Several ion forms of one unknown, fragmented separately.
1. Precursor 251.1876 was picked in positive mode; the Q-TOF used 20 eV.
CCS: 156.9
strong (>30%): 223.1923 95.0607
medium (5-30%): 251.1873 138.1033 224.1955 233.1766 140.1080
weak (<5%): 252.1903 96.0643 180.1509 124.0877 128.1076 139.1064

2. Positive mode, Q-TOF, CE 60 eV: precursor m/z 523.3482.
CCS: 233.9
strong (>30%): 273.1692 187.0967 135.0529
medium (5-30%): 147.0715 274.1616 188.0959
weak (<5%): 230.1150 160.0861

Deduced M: 250.1803 from 251.1876 as [M+H]+; 250.1795 from 523.3482 as [2M+Na]+.
1. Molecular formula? C13H22N4O
2. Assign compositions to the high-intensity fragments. from the [M+H]+ precursor, 233.1766 C13H21N4+, 223.1923 C12H23N4+, 140.1080 C8H14NO+, 138.1033 C7H12N3+, 95.0607 C5H7N2+
3. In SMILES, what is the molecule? CCCC1(C)C(=O)NCCN1Cc1ccn(C)n1
